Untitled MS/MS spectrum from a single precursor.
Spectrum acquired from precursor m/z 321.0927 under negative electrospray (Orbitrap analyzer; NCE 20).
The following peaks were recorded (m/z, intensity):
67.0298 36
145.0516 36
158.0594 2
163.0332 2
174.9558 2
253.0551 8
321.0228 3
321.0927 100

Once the [M-H]- adduct is accounted for, M = 321.0927 + 1.0073 = 322.1000 Da.
Even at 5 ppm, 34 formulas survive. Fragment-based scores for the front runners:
C16H14N6S -0.3 ppm, 97%
C10H13F3N6O3 -0.5 ppm, 97%
C15H16ClFN4O +1.0 ppm, 97%
C14H16FN4O2P +1.5 ppm, 97%
C11H17F2N4O3P -2.0 ppm, 97%
Rather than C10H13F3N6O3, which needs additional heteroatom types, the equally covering C16H14N6S is selected (-0.3 ppm, RDBE 13).
With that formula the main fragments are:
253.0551 C13H9N4S-, loss of C3H4N2
145.0516 C7H5N4-, loss of C9H8N2S
67.0298 C3H3N2-, loss of C13H10N4S
Assign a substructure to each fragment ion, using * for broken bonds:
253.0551 *C(CNc1ncnc2ncccc12)c1ccsc1
145.0516 *Nc1ncnc2ncccc12
67.0298 *n1cccn1
ID: c1cnn(C(CNc2ncnc3ncccc23)c2ccsc2)c1  FORMULA: C16H14N6S
